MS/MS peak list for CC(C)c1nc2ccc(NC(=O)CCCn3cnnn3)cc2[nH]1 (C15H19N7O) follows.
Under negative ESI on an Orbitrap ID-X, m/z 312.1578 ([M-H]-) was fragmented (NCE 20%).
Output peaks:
41.0140  4
109.0401  16
174.1027  50 (C10H12N3-)
200.0816  5
242.1288  21 (C14H16N3O-)
284.1506  100
312.1567  79 (C15H18N7O-)
